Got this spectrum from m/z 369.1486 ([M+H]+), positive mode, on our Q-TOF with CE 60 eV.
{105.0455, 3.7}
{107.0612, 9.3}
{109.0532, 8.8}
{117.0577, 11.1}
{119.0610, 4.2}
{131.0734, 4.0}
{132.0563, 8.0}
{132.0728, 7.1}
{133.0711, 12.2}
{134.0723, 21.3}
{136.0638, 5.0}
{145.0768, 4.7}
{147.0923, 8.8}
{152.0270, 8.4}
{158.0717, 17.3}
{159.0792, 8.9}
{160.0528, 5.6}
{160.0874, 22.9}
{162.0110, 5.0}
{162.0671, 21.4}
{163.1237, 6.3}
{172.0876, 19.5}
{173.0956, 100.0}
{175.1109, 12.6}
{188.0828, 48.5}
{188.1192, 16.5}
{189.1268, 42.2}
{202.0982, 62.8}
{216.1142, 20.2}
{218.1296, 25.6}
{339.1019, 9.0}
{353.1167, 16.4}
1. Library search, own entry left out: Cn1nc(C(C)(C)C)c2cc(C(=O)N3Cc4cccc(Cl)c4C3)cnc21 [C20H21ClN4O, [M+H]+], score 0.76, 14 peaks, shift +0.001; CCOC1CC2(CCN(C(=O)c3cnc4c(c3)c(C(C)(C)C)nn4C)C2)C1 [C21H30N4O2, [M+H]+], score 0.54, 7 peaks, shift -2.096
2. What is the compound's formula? C20H21ClN4O
3. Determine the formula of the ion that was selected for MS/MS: C20H22ClN4O+
4. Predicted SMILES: Cn1nc(C(C)(C)C)c2cc(C(=O)N3CCc4cc(Cl)ccc43)cnc21
